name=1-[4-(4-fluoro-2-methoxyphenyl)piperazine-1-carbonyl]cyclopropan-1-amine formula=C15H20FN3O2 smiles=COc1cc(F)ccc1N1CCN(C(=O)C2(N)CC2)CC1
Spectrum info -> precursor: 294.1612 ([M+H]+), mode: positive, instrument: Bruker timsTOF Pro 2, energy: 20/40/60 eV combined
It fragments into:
-----
84.046, 6
136.057, 10
138.036, 32
139.044, 12
152.051, 11
154.067, 5
168.083, 32
179.063, 12
180.082, 23
195.094, 29
207.094, 7
209.110, 17
211.125, 94
276.151, 100
294.162, 22
-----
Collision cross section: 169.5
